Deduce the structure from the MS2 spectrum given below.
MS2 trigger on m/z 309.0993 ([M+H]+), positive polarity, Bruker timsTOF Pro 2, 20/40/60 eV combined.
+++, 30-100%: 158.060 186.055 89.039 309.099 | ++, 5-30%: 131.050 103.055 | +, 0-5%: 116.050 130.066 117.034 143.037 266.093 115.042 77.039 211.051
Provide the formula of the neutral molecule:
C16H12N4O3
Annotation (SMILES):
Cc1ocnc1-c1noc(-c2cc3ccccc3c(=O)n2C)n1
